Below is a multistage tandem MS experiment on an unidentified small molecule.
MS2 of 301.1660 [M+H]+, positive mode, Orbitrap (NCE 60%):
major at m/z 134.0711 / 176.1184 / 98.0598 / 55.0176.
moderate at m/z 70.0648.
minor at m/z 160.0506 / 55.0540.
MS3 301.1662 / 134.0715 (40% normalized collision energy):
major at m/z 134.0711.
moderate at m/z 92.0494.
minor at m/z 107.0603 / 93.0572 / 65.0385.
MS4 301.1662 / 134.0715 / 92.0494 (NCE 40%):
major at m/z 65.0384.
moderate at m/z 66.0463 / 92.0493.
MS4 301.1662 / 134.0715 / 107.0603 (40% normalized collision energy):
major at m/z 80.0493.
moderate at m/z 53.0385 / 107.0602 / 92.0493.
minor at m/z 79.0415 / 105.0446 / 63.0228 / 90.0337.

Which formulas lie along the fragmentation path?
C16H21N4O2+, minus C9H13NO2 gives C7H8N3+, minus CH2N2 gives C6H6N+
C16H21N4O2+, minus C9H13NO2 gives C7H8N3+, minus CHN gives C6H7N2+
formula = C16H20N4O2
smiles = CCCn1c(NC(=O)C2CCCC(=O)N2)nc2ccccc21
